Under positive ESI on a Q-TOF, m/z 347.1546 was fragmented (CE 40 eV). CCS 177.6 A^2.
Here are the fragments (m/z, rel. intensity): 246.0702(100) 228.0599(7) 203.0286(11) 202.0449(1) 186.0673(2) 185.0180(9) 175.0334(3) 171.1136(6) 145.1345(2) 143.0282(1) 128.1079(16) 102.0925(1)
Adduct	[M+H]+
Formula	C17H22N4O2S
Groups	tertiary amine; urea; benzene ring; morpholine
Smiles	CC1CN(CCNC(=O)Nc2csnc2-c2ccccc2)CCO1
